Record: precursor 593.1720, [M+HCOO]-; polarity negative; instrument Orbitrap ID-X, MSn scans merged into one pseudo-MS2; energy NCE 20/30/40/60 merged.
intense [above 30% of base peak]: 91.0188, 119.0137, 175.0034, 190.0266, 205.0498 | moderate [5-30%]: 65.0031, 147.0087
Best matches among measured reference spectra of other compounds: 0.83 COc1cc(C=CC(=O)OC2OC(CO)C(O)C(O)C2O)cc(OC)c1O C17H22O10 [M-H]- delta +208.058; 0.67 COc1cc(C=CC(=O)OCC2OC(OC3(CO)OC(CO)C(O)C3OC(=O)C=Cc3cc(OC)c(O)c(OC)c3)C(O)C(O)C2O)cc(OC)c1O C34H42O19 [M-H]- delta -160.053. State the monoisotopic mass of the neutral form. 548.1741. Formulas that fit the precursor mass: C23H32O15 (-0.6 ppm), C26H35Cl2FO7 (-1.1 ppm), C21H38Cl2N2O8S (+2.2 ppm), C15H33FN2O18 (+4.7 ppm); 309 CHNOPSFCl formulas within 5 ppm. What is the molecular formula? C23H32O15. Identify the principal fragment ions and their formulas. 205.0498 C11H9O4-; 190.0266 C10H6O4-; 119.0137 C7H3O2-; 91.0188 C6H3O-; 65.0031 C4HO-. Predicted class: Cinnamic acids and derivatives / Hydroxycinnamic acids and derivatives. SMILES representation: COc1cc(C=CC(=O)OC2C(O)C(CO)OC2(CO)OC2OC(CO)C(O)C(O)C2O)cc(OC)c1O. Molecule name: Sibiricose A6. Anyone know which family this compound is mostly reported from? Polygalaceae.
